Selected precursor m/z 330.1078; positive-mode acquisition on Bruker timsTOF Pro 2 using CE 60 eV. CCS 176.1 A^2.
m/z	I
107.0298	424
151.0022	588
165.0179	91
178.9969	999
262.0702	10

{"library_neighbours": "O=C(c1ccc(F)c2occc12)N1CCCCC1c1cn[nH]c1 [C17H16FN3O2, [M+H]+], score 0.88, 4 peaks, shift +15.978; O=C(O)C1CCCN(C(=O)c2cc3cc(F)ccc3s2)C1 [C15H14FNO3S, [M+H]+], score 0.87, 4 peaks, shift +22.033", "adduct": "[M+H]+", "candidate_formulas": "C14H17F2N3O2S (-1.3 ppm), C17H16FN3OS (+2.2 ppm), C10H24N3O3PS2 (+2.6 ppm), C15H18F2NO3P (+3.9 ppm), C10H21Cl2N5O3 (-4.9 ppm); 59 CHNOPSFCl formulas within 10 ppm", "formula": "C17H16FN3OS", "fragments": "178.9969 C9H4FOS+, 151.0022 C8H4FS+", "smiles": "N1(C(=O)c2cc3cc(F)ccc3s2)CCCC1Cn1cccn1"}
